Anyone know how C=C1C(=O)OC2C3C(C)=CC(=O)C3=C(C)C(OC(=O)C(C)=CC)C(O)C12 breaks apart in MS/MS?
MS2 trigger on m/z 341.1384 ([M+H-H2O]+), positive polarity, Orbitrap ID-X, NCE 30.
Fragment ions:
>30% at m/z 135.0441, 137.0598, 187.0756, 291.1028.
5-30% at m/z 165.0552, 189.0914, 279.1016, 323.1297.
